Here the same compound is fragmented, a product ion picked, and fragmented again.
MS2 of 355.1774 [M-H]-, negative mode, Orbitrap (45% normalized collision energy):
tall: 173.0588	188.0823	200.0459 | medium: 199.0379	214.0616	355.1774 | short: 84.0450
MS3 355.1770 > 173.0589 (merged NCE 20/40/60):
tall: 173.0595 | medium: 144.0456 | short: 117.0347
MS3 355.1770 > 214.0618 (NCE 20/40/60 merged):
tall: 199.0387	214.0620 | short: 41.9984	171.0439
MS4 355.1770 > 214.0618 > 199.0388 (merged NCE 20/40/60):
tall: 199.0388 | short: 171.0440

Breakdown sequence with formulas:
C19H23N4O3- -(C10H16NO2)-> C9H7N3O-
C19H23N4O3- -(C8H15NO)-> C11H8N3O2- -(CH3)-> C10H5N3O2-
Formula: C19H24N4O3
Smiles: N(C(=O)C(C(C)C)N1CCCC1=O)c1cc(-c2ccccc2OC)[nH]n1
